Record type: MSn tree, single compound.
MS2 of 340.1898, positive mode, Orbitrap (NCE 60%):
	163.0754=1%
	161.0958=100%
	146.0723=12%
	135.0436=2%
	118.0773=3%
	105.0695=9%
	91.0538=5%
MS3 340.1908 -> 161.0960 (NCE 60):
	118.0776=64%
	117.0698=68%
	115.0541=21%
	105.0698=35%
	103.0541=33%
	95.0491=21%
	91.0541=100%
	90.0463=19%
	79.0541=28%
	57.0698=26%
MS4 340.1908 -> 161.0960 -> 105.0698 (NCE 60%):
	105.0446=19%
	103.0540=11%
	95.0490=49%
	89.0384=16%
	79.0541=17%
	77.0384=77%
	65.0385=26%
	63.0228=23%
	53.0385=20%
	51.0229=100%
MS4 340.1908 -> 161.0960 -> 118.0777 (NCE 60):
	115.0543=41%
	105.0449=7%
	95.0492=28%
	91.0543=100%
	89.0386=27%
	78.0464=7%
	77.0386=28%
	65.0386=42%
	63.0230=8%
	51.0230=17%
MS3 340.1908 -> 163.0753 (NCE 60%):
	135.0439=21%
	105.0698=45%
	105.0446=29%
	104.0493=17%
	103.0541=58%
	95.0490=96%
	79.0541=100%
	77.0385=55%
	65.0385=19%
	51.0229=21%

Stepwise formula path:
C21H26NO3+ -(C10H13NO2)-> C11H13O+ -(C3H4O)-> C8H9+
C21H26NO3+ -(C10H13NO2)-> C11H13O+ -(C2H3O)-> C9H10+
C21H26NO3+ -(C11H15NO)-> C10H11O2+
Adduct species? [M+H]+
From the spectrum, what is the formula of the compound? C21H25NO3
Write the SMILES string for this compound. CCCc1cc2c(cc1NC(=O)c1ccc(C(C)(C)C)cc1)OCO2
Assigned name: 4-tert-butyl-N-(6-propyl-1,3-benzodioxol-5-yl)benzamide
